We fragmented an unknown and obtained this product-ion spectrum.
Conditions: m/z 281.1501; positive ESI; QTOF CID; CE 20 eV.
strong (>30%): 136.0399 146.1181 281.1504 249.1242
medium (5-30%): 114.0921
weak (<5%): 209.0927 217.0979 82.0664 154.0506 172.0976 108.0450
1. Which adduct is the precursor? [M+H]+
2. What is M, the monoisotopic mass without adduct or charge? 280.1423
3. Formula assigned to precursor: C14H21N2O4+
4. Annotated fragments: 249.1242 C13H17N2O3+; 209.0927 C10H13N2O3+; 146.1181 C7H16NO2+; 136.0399 C7H6NO2+; 114.0921 C6H12NO+
5. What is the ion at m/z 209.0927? C10H13N2O3+
6. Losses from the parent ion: CH4O (methanol) to 249.1242
7. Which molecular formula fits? C14H20N2O4
8. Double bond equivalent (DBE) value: 6
9. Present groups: amide, methoxy, pyridine, pyrrolidine
10. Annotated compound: 3-[(2S,4S)-4-methoxy-2-(methoxymethyl)pyrrolidine-1-carbonyl]-6-methyl-1,2-dihydropyridin-2-one
11. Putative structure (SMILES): COCC1CC(OC)CN1C(=O)c1ccc(C)[nH]c1=O
